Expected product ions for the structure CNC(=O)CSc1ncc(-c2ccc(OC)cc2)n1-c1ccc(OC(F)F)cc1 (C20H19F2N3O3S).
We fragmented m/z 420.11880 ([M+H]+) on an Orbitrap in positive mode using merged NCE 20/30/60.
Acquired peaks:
big peaks (>30%): m/z 178.03205	389.07637 [C19H15F2N2O3S+]	420.11840 [C20H20F2N3O3S+]
mid-size peaks (5-30%): m/z 123.04352	288.08328	289.09091	332.04233 [C16H10F2N2O2S+]	347.06588 [C17H13F2N2O2S+]	361.08142 [C18H15F2N2O2S+]
small peaks (<5%): m/z 133.06463	151.02123	261.07192	274.06768	280.06693	304.04731 [C15H10F2N2OS+]	316.04744 [C16H10F2N2OS+]	346.05746
